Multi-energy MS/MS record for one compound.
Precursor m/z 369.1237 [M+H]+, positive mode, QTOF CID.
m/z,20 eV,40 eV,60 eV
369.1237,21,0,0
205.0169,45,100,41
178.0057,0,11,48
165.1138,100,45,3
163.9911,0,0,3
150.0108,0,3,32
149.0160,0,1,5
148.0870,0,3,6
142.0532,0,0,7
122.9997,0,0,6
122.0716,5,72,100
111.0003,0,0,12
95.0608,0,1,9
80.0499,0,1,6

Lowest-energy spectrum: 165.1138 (C8H13N4+) on top. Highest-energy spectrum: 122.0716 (C6H8N3+) on top.
Molecular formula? C18H17ClN6O. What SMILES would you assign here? O=C(c1c[nH]nc1-c1ccc(Cl)cc1)N1CCN(c2ncccn2)CC1.
